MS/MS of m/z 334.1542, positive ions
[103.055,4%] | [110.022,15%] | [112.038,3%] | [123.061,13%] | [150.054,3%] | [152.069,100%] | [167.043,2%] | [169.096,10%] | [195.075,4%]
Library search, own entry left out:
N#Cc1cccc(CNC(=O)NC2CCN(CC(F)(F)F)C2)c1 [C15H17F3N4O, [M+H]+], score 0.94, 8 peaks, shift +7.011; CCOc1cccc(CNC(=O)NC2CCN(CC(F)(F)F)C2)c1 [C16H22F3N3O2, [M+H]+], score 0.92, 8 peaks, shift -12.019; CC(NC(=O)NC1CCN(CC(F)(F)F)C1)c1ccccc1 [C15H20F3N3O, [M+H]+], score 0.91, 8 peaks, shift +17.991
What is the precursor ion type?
[M+H]+
Composition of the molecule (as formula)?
C15H19F4N3O
Sum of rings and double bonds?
6
Give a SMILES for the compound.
O=C(NCCc1ccccc1F)NC1CCN(CC(F)(F)F)C1
Which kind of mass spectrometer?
Bruker timsTOF Pro 2
Collision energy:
40 eV
Collision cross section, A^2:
167.1
